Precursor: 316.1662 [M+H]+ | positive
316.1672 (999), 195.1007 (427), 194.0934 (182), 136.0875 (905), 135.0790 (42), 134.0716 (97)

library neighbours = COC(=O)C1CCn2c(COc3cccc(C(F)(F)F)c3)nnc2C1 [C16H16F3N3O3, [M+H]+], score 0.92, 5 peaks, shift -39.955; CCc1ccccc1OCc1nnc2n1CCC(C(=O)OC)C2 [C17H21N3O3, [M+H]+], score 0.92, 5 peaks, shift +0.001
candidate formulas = C17H21N3O3 (+2.0 ppm), C14H25ClF3NO (+4.0 ppm), C12H22ClN7O (+4.7 ppm), C12H21F4N3O2 (+6.1 ppm), C10H26FN5OS2 (+8.4 ppm); 34 CHNOPSFCl formulas within 10 ppm
formula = C17H21N3O3
smiles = COC(=O)C1CCc2nnc(COc3cc(C)cc(C)c3)n2C1
name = methyl 3-[(3,5-dimethylphenoxy)methyl]-5H,6H,7H,8H-[1,2,4]triazolo[4,3-a]pyridine-6-carboxylate
instrument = Bruker timsTOF Pro 2
collision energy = stepped 20/40/60 eV
ccs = 179.0
